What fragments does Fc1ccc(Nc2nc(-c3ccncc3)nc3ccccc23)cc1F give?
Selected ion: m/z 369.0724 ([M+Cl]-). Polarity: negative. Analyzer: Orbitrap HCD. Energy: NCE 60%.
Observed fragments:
{221.0825, 23} / {229.0576, 17} / {254.0524, 14} / {293.0820, 15} / {313.0877, 28} / {331.0789, 50} / {333.0943, 100}
